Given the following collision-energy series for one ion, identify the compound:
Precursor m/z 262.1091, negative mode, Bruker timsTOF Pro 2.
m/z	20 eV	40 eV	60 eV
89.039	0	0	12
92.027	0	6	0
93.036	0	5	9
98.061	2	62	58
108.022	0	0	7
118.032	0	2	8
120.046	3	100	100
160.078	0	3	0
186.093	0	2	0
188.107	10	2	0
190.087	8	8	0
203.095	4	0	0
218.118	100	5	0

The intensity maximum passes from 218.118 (C13H16NO2-) at low energy to 120.046 (C7H6NO-) at high energy.
{"adduct": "[M-H]-", "fragments": "218.118 C13H16NO2-, 120.046 C7H6NO-, 98.061 C5H8NO-, 89.039 C7H5-", "formula": "C14H17NO4", "smiles": "c1(CNC(=O)C2CCC2)ccc(C(=O)O)c(OC)c1", "name": "4-[(cyclobutylformamido)methyl]-2-methoxybenzoic acid"}
